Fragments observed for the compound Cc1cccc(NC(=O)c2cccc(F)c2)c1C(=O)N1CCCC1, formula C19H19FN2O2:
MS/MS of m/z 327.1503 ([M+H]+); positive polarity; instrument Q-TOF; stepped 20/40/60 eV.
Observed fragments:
m/z:256.078, int:100, assignment:C15H11FNO2+
m/z:123.025, int:76, assignment:C7H4FO+
m/z:72.081, int:49, assignment:C4H10N+
m/z:95.029, int:38, assignment:C6H4F+
m/z:160.040, int:9, assignment:C9H6NO2+
m/z:75.023, int:3, assignment:C6H3+
